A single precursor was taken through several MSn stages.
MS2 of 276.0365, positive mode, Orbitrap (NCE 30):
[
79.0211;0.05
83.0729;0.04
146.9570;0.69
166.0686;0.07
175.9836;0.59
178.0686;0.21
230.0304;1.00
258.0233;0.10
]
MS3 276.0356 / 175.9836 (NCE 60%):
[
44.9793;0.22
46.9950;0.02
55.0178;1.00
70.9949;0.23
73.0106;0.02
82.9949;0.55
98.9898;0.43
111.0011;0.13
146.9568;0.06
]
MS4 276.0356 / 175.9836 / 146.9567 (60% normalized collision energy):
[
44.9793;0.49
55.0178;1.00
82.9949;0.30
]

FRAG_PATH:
C10H14NO4S2+, minus C5H8O2 gives C5H6NO2S2+, minus CH3N gives C4H3O2S2+
Give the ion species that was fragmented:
[M+H]+
Which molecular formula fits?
C10H13NO4S2
Any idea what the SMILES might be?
O=S(=O)(c1cccs1)N1CCCC(C(=O)O)C1
